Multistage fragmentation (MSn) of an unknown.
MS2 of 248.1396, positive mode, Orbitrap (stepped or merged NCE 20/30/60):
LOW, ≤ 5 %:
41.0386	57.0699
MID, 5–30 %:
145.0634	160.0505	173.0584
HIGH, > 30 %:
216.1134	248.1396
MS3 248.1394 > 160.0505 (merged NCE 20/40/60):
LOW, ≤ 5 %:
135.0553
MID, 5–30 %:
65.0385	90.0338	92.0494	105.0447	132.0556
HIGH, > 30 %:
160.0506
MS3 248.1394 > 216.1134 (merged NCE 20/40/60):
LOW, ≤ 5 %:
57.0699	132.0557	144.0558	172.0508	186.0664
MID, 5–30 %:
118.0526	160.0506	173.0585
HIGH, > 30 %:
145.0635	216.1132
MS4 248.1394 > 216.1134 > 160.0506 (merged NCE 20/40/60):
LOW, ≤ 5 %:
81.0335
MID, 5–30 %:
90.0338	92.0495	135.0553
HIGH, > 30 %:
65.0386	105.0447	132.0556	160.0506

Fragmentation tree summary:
C13H18N3O2+ -(C5H12O)-> C8H6N3O+
C13H18N3O2+ -(CH4O)-> C12H14N3O+ -(C4H8)-> C8H6N3O+
Adduct	[M+H]+
Formula	C13H17N3O2
Smiles	CCCCc1ccc2nc(NC(=O)OC)[nH]c2c1
Name	Parbendazole
